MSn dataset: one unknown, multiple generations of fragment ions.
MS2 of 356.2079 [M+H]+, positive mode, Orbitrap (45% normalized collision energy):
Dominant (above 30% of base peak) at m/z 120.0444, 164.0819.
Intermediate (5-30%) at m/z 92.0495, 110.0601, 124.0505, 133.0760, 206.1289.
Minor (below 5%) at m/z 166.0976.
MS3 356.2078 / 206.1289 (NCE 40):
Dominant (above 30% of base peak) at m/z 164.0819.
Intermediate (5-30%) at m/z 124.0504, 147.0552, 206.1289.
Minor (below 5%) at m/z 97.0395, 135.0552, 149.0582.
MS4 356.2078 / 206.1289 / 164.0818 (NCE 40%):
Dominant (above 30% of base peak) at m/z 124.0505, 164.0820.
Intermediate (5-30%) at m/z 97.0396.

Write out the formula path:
C19H26N5O2+, minus C8H10N2O gives C11H16N3O+, minus C3H6 gives C8H10N3O+
FORMULA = C19H25N5O2
NAME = N,6-DIMETHYL-N-[1-(3-PROPOXYPYRAZIN-2-YL)PYRROLIDIN-3-YL]PYRIDINE-3-CARBOXAMIDE
SMILES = CCCOc1nccnc1N1CCC(N(C)C(=O)c2ccc(C)nc2)C1
